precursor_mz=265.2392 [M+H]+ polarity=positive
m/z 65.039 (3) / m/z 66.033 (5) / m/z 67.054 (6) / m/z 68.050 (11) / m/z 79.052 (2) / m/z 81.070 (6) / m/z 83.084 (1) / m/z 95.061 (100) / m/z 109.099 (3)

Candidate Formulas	C15H28N4 (+2.0 ppm), C12H29FN4O (-2.3 ppm)
Formula	C15H28N4
Fragments	95.061 C5H7N2+, 81.070 C6H9+, 68.050 C4H6N+, 67.054 C5H7+, 66.033 C4H4N+
Smiles	Cc1n[nH]cc1CNCC1(N(C)C)CCCCCC1
Instrument	Bruker timsTOF Pro 2
Collision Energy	60 eV
Ccs	163.4
